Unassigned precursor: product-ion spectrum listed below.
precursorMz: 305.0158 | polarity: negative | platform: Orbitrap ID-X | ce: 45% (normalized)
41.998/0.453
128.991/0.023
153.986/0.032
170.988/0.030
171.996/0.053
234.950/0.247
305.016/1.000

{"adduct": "[M-H]-", "formula": "C11H12ClFN2O3S", "smiles": "O=C(NS(=O)(=O)N1CCCC1)c1ccc(F)c(Cl)c1", "name": "3-Chloro-4-fluoro-N-(pyrrolidin-1-ylsulfonyl)benzamide"}
